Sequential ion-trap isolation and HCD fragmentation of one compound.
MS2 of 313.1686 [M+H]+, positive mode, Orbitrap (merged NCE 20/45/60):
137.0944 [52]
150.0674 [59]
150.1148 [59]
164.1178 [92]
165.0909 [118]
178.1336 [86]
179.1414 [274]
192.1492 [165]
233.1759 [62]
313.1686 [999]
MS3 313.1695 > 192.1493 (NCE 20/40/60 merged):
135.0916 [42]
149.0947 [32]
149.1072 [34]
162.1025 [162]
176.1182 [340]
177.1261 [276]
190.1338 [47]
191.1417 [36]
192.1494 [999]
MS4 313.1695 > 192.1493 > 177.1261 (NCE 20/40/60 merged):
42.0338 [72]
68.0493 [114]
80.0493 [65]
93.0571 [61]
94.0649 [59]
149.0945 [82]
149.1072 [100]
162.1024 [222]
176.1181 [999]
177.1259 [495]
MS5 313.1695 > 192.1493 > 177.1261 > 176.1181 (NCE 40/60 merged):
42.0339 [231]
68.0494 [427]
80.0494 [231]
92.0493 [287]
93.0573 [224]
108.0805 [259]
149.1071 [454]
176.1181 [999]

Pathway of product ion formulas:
C14H25N4O2S+ -(C3H7NO2S)-> C11H18N3+ -(CH3)-> C10H15N3+ -(H)-> C10H14N3+
Molecular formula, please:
C14H24N4O2S
Elucidated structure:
Cc1nc(N2CCN(S(C)(=O)=O)CC2)cc(C(C)(C)C)n1
What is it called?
4-tert-butyl-6-(4-methanesulfonylpiperazin-1-yl)-2-methylpyrimidine
